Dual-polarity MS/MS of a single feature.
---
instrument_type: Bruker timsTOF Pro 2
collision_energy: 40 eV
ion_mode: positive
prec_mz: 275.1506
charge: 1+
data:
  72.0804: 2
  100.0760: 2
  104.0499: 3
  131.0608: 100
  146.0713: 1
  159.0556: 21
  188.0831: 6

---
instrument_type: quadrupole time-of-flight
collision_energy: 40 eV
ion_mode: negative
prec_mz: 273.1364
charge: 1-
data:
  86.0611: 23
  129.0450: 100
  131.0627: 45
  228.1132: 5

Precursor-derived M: 274.1433 from 275.1506 as [M+H]+, 274.1437 from 273.1364 as [M-H]-.
Top-ranked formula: C14H18N4O2. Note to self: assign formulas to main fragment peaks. from the [M+H]+ precursor, 188.0831 C10H10N3O+; 159.0556 C9H7N2O+; 131.0608 C8H7N2+. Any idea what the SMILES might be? CC(C)(CNC(=O)Cc1c[nH]c2ncccc12)C(N)=O. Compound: 2,2-dimethyl-3-(2-{1H-pyrrolo[2,3-b]pyridin-3-yl}acetamido)propanamide.
